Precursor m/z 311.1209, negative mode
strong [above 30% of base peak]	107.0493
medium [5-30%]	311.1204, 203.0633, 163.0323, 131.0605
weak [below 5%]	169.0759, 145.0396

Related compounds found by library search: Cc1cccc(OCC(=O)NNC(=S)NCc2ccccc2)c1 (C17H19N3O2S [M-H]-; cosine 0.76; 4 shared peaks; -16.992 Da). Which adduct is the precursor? [M-H]-. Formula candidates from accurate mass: C9H19F2N6O2P (+2.1 ppm), C10H24N4O3S2 (-2.6 ppm), C16H22FO3P (-2.8 ppm), C18H20N2OS (-4.7 ppm); 23 CHNOPSFCl formulas within 5 ppm. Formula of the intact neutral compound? C18H20N2OS. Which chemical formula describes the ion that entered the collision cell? C18H19N2OS-. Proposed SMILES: Cc1cccc(OCCCSCc2nc3ccccc3[nH]2)c1. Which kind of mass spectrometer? Orbitrap ID-X. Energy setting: 20% (normalized).
